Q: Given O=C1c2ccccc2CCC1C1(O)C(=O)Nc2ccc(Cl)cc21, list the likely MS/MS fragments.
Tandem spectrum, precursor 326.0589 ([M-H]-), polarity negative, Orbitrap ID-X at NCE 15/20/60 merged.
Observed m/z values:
strong (>30%): 151.990 [C7H3ClNO-] 179.984 [C8H3ClNO2-]
medium (5-30%): 41.998 [CNO-]
weak (<5%): 116.013 [C7H2NO-] 264.057 [C17H11ClN-]
